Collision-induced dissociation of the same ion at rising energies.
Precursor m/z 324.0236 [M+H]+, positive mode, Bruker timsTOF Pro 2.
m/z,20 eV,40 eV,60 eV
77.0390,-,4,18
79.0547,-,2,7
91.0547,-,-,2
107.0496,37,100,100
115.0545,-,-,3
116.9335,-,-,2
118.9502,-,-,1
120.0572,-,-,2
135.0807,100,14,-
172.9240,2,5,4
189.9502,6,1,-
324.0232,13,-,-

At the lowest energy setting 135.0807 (C9H11O+) is the base peak; at the highest, 107.0496 (C7H7O+) is.
Q: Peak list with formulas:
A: 135.0807 C9H11O+, 107.0496 C7H7O+, 77.0390 C6H5+
Q: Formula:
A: C14H14BrNO3
Q: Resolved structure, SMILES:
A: CC(Cc1ccc(O)cc1)NC(=O)c1coc(Br)c1
